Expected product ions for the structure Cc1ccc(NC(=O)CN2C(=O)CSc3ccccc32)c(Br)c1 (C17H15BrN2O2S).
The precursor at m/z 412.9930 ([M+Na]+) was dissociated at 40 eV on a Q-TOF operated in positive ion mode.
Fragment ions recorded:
71.050 2
89.038 4
110.023 37
150.037 100
150.041 13
178.033 62
178.066 6
179.045 3
206.023 3
206.030 2
207.029 3
228.990 7
230.994 4
260.090 5
260.095 7
293.014 3
CCS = 186.5
